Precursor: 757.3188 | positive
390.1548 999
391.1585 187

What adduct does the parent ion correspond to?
[2M+Na]+
Enter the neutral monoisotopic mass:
367.1644
Predicted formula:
C19H21N5O3
Instrument:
Bruker timsTOF Pro 2
Collision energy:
60 eV
Collision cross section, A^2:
272.2
